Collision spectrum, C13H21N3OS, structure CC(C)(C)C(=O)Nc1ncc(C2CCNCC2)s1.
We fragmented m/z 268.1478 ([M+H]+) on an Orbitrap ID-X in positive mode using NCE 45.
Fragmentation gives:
# ≤ 5 %
41.038 [C3H5+], 55.054 [C4H7+], 91.054, 185.074 [C8H13N2OS+], 268.148 [C13H22N3OS+]
# 5–30 %
56.049 [C3H6N+], 82.065 [C5H8N+], 84.080 [C5H10N+], 167.064 [C8H11N2S+], 184.090 [C8H14N3S+]
# > 30 %
57.070 [C4H9+], 108.080
